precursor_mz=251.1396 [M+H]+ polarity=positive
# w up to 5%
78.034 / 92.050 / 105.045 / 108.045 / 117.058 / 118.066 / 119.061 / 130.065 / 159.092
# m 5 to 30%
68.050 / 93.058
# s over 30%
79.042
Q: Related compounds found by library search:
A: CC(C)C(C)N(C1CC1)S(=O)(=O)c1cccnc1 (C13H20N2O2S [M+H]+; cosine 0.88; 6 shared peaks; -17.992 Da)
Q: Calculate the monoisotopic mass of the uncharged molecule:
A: 250.1317
Q: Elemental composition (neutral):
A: C13H18N2O3
Q: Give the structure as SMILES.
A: COCC1CC(OC)CN1C(=O)c1ccncc1
Q: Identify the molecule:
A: 4-[(2S,4R)-4-methoxy-2-(methoxymethyl)pyrrolidine-1-carbonyl]pyridine
Q: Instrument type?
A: Bruker timsTOF Pro 2
Q: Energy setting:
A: 60 eV
Q: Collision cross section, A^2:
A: 158.9
